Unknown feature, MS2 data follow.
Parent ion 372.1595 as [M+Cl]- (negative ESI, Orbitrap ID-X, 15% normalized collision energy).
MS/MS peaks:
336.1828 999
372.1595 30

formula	C19H23N5O
groups	amide; benzene ring; piperidine; imidazole
smiles	CCc1nc2ccccc2n1CC(=O)N1CCCCC1c1ncc[nH]1
